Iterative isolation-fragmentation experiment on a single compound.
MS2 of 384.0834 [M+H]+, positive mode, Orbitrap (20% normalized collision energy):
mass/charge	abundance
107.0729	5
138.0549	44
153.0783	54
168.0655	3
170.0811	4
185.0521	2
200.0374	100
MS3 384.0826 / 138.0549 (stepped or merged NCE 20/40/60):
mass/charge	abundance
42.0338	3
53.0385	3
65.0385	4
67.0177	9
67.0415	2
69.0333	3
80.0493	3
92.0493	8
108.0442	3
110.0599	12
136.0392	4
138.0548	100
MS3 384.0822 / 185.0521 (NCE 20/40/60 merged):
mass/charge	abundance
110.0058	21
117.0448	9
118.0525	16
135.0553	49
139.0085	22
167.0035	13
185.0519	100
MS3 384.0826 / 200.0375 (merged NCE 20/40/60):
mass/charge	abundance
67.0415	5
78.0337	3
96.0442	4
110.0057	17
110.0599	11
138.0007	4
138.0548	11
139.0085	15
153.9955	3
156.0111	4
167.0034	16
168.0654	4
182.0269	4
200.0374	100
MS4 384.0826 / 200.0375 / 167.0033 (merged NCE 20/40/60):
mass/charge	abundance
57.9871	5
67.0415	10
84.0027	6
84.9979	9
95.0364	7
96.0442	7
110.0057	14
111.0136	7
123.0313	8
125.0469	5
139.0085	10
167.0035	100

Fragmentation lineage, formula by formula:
C16H16F2N3O4S+, minus C9H8F2N2O2S gives C7H8NO2+
C16H16F2N3O4S+, minus C8H9NO3S gives C8H7F2N2O+
C16H16F2N3O4S+, minus C8H6F2N2O gives C8H10NO3S+, minus CH5O gives C7H5NO2S+
{"formula": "C16H15F2N3O4S", "class": "Organoheterocyclic compounds > Benzimidazoles > Sulfinylbenzimidazoles", "smiles": "COc1ccnc(C[S+]([O-])c2nc3ccc(OC(F)F)cc3[nH]2)c1OC", "name": "pantoprazole"}
